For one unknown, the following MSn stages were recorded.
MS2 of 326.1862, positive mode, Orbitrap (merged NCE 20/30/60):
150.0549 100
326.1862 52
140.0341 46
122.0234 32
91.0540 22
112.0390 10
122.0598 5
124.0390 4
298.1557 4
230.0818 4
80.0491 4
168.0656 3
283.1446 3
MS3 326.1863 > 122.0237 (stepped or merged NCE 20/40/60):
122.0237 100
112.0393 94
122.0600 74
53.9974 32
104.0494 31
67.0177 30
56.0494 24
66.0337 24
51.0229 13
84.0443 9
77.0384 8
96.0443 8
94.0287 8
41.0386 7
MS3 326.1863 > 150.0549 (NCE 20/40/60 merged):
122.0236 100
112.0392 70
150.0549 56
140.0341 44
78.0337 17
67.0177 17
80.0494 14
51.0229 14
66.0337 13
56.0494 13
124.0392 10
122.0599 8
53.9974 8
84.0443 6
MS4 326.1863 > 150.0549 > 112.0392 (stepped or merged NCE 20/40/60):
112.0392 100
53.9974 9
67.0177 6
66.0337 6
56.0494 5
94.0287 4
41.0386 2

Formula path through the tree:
C19H24N3O2+ -(C13H20N2)-> C6H4NO2+
C19H24N3O2+ -(C11H16N2)-> C8H8NO2+ -(C3H2)-> C5H6NO2+
adduct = [M+H]+
formula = C19H23N3O2
smiles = CCOc1ncccc1C(=O)N1CCN(Cc2ccccc2)CC1
